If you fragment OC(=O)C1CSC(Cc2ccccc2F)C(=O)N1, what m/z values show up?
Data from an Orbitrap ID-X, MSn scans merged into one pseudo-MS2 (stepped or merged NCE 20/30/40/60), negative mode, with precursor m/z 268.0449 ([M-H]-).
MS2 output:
56.980; 72
75.024; 17
95.030; 35
133.011; 94
135.027; 63
144.045; 73
190.067; 15
204.048; 100
